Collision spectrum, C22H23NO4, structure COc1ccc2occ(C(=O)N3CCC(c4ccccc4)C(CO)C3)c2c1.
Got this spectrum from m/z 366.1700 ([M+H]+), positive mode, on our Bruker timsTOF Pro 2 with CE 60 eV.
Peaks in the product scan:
mz,intensity,formula
76.0307,3,C6H4+
91.0546,2,C7H7+
104.0258,6,C7H4O+
119.0494,43,C8H7O+
132.0209,7,C8H4O2+
147.0445,48,C9H7O2+
160.0161,34,
175.0393,100,C10H7O3+
CCS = 189.4
